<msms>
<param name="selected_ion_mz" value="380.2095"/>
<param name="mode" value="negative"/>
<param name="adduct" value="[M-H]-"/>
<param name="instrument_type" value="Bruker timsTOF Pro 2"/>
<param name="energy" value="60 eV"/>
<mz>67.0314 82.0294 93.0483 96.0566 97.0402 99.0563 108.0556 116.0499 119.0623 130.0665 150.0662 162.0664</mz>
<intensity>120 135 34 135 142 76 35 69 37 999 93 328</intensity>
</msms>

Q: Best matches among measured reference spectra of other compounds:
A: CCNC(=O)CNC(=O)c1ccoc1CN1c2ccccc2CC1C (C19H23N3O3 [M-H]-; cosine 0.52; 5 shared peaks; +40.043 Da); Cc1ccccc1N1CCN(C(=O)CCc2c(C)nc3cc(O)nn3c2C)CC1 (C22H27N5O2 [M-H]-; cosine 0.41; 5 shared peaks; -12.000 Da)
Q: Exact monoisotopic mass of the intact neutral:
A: 381.2165
Q: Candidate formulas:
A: C21H27N5O2 (+0.8 ppm), C13H28F5N5O2 (+1.2 ppm), C26H27N3 (-9.8 ppm); 35 CHNOPSFCl formulas within 10 ppm
Q: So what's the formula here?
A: C21H27N5O2
Q: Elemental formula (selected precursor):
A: C21H26N5O2-
Q: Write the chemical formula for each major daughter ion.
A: 162.0664 C8H8N3O-; 150.0662 C7H8N3O-; 130.0665 C9H8N-; 99.0563 C4H7N2O-; 97.0402 C4H5N2O-; 96.0566 C4H6N3-; 82.0294 C4H4NO-; 67.0314 C3H3N2-
Q: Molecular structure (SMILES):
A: C(C)(C)n1nccc1C1NC(=O)CCC1NC(=O)N1Cc2ccccc2C1C
